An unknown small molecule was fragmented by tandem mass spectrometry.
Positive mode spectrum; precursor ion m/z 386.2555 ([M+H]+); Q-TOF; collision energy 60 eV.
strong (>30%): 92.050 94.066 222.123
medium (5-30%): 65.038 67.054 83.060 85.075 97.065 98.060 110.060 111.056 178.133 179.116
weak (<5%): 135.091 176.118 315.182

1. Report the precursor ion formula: C21H32N5O2+
2. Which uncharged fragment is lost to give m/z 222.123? C10H16N2
3. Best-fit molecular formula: C21H31N5O2
4. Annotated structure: O=C(C1CCN(C(=O)N2CCCC2)CC1)N1CCN(Cc2cccnc2)CC1
